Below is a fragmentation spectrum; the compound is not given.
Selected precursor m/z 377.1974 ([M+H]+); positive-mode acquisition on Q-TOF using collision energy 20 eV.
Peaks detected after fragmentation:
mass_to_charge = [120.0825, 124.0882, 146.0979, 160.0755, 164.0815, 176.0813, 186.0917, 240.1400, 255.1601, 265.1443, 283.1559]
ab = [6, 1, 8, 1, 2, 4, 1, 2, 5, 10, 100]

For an [M+H]+ ion, the uncharged species has mass 377.1974 - 1.0073 = 376.1901 Da.
Note: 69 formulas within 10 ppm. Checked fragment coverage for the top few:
C22H24N4O2 +0.5 ppm, 100%
C20H29N2O3P -3.9 ppm, 100%
C21H29ClN2O2 -4.3 ppm, 100%
Candidate C22H24N4O2 preferred (+0.5 ppm, RDBE 13); candidates such as C20H29N2O3P achieve the same coverage only with more heteroatom kinds.
Breaking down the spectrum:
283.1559 C16H19N4O+, loss of C6H6O
265.1443 C16H17N4+, loss of C6H8O2
255.1601 C15H19N4+, loss of C7H6O2
146.0979 C10H12N+, loss of C12H13N3O2
120.0825 C8H10N+, loss of C14H15N3O2
Structure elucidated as Cc1c(COc2ccccc2)cccc1NC1CCN(c2cnn(C)c2)C1=O; its formula is C22H24N4O2.
